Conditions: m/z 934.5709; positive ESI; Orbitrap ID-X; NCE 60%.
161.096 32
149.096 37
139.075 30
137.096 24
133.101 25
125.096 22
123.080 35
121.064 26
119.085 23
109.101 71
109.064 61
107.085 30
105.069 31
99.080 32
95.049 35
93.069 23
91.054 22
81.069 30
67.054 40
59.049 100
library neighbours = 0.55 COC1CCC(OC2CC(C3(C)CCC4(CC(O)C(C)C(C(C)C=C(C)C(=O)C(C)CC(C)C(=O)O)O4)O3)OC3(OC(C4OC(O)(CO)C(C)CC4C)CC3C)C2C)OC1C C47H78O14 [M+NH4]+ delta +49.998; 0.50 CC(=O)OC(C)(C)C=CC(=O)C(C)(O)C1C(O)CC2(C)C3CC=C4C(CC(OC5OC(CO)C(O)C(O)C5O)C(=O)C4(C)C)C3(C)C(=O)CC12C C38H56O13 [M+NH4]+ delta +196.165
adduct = [M+NH4]+
formula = C47H80O17
precursor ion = C47H84NO17+
fragments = 149.096 C10H13O+; 123.080 C8H11O+; 109.101 C8H13+; 109.064 C7H9O+; 99.080 C6H11O+; 95.049 C6H7O+; 67.054 C5H7+; 59.049 C3H7O+
class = Organic oxygen compounds > Organooxygen compounds
np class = Polyketides > Polyethers
smiles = CC1CC(C)C(C)(O)OC1C1CC(OC2CC(OC)C(OC)C(C)O2)C(C2(C)CCC(C3(C)CCC4(CC(O)C(C)C(C(C)C5OC(O)(CC(=O)O)C(C)C(OC)C5OC)O4)O3)O2)O1
name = Maduramicin
reported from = Actinomadura yumaensis
